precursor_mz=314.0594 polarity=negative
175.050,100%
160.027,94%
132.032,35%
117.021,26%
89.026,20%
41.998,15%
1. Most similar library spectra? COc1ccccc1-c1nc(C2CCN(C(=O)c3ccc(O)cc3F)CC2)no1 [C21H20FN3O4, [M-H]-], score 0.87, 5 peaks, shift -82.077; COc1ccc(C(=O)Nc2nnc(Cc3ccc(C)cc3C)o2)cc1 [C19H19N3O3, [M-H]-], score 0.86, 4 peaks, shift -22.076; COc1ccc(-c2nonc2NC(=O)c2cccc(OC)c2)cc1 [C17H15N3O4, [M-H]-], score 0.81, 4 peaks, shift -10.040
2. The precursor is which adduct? [M-H]-
3. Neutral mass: 315.0678
4. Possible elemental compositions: C10H20Cl2N3O2P (-1.1 ppm), C8H15F5NO4P (+2.5 ppm), C15H13N3O3S (-3.4 ppm); 31 CHNOPSFCl formulas within 5 ppm
5. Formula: C15H13N3O3S
6. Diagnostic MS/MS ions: 41.998 = cyanate
7. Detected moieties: amide, methoxy, benzene ring, thiophene
8. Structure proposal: COc1ccccc1C(=O)Nc1nnc(Cc2cccs2)o1
9. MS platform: Orbitrap ID-X
10. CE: 60% (normalized)
